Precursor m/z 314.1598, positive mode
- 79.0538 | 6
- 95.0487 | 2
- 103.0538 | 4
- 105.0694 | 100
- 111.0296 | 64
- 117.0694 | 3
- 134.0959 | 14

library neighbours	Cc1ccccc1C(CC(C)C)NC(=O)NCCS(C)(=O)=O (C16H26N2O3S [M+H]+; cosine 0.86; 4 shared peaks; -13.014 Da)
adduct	[M+H]+
neutral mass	313.1539
formula	C16H19N5O2
fragments	134.0959 C9H12N+; 117.0694 C9H9+; 111.0296 C3H3N4O+; 105.0694 C8H9+; 103.0538 C8H7+; 79.0538 C6H7+
groups	imide; urea; benzene ring
smiles	CC(C)n1ncnc1N1C(=O)CN(CCc2ccccc2)C1=O
instrument	Orbitrap ID-X
collision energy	NCE 60%
